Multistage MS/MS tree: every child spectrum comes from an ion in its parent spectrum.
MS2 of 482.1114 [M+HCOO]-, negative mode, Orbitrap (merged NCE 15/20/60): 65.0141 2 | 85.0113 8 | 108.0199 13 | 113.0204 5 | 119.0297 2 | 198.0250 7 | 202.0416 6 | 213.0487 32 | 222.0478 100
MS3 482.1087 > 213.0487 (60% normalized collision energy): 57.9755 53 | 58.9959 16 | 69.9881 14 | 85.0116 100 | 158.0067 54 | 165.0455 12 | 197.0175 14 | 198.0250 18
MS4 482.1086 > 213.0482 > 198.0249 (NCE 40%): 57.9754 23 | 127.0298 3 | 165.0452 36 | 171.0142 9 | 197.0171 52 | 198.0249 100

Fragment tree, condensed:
C23H18F2N5O3S- -(C11H9F2N3O3)-> C12H9N2S-
Composition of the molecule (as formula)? C22H17F2N5OS
Compound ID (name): Isavuconazole
Output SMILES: CC(c1nc(-c2ccc(C#N)cc2)cs1)C(O)(Cn1cncn1)c1cc(F)ccc1F
